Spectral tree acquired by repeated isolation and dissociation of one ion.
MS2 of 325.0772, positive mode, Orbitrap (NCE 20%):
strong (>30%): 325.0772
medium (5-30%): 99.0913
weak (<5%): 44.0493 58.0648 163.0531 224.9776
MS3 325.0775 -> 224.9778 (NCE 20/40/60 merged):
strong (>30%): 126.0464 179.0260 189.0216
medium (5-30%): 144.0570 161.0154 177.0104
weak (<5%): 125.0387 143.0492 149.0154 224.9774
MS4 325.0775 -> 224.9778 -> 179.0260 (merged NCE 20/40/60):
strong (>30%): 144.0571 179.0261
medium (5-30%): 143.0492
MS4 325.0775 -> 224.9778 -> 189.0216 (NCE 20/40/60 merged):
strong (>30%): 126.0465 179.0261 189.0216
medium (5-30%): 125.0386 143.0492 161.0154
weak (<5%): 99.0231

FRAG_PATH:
C15H18ClN2O2S+ -(C5H12N2)-> C10H6ClO2S+
{"adduct": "[M+H]+", "formula": "C15H17ClN2O2S", "class": "Naphthalene sulfonic acids and derivatives", "smiles": "O=S(=O)(c1cccc2c(Cl)cccc12)N1CCCNCC1", "name": "ML-9 free base"}
